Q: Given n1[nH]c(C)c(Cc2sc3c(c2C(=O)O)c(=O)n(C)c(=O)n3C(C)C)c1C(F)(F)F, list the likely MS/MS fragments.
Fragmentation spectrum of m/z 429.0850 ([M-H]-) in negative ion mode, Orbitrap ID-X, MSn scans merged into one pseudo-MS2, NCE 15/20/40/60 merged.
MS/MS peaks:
**s, above 30% of base peak** 149.033 385.095
**m, 5-30%** 129.027 173.033 181.007 273.044 342.040 343.048
